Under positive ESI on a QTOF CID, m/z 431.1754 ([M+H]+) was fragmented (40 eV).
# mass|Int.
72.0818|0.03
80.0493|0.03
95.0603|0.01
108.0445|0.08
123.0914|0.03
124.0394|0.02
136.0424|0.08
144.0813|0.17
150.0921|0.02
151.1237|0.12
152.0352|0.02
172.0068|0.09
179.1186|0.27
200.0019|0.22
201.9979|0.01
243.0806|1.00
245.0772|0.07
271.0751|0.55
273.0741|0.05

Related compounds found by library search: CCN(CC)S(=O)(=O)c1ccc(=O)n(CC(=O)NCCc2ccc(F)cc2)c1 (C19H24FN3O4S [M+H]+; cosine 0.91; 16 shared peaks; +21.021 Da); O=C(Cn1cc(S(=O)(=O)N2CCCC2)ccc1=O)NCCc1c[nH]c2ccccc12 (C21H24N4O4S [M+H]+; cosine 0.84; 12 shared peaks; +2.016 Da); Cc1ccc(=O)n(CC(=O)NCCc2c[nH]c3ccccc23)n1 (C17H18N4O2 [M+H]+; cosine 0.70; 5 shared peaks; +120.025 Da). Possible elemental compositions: C21H26N4O4S (+1.5 ppm), C22H19FN8O (+3.6 ppm), C13H28ClF5N6S (-5.5 ppm), C18H22N8O5 (-7.4 ppm); 181 CHNOPSFCl formulas within 10 ppm. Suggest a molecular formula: C21H26N4O4S. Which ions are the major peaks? 200.0019 C7H6NO4S+; 172.0068 C6H6NO3S+; 144.0813 C10H10N+. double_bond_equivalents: 11. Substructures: amide; sulfonamide; benzene ring; pyridine; indole. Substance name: 2-[5-(diethylsulfamoyl)-2-oxo-1,2-dihydropyridin-1-yl]-N-[2-(1H-indol-3-yl)ethyl]acetamide. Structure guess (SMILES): CCN(CC)S(=O)(=O)c1ccc(=O)n(CC(=O)NCCc2c[nH]c3ccccc23)c1.
